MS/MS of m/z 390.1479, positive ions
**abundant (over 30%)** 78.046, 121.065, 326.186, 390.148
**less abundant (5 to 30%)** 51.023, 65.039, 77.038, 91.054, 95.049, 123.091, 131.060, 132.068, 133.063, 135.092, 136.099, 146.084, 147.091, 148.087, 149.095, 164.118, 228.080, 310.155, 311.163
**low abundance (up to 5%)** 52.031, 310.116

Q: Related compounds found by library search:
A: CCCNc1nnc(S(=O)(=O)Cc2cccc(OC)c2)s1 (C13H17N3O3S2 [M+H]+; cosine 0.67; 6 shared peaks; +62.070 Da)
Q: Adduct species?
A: [M+H]+
Q: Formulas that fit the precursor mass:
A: C19H23N3O4S (-0.8 ppm), C14H30Cl2N3O3P (+1.1 ppm), C20H24FN3S2 (+2.7 ppm), C18H21FN5O2P (-2.7 ppm), C23H15N7 (+4.4 ppm); 60 CHNOPSFCl formulas within 5 ppm
Q: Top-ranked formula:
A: C19H23N3O4S
Q: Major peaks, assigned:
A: 326.186 C19H24N3O2+; 121.065 C8H9O+; 78.046 C6H6+
Q: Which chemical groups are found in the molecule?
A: amide; methoxy; aniline nitrogen; sulfonamide; benzene ring
Q: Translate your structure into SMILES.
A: COc1ccc(CCC(=O)Nc2cc3c(cc2C)N(C)S(=O)(=O)N3C)cc1
Q: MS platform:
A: Orbitrap ID-X, MSn scans merged into one pseudo-MS2
Q: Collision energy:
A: stepped or merged NCE 20/30/40/60
